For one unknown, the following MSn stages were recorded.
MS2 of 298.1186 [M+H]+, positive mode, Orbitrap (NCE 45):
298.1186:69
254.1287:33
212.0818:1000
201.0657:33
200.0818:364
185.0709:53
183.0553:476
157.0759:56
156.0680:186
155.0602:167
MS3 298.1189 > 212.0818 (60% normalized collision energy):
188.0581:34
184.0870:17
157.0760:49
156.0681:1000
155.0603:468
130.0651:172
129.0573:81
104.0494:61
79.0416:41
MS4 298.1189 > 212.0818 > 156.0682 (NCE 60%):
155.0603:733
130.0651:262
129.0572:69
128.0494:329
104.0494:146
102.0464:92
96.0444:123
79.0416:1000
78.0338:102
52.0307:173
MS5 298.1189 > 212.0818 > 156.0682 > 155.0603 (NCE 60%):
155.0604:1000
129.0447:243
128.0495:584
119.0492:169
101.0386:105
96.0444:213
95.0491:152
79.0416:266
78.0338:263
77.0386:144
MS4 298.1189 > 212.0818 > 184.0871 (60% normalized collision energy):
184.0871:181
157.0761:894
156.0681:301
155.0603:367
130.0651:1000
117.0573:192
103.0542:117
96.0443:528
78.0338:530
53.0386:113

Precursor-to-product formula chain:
C16H16N3O3+ -(C4H6O2)-> C12H10N3O+ -(C2H2NO)-> C10H8N2+ -(H)-> C10H7N2+
C16H16N3O3+ -(C4H6O2)-> C12H10N3O+ -(CO)-> C11H10N3+
1. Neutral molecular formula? C16H15N3O3
2. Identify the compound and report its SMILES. OC(=O)C1(CNC(=O)c2ccc(-c3ccccn3)nc2)CC1
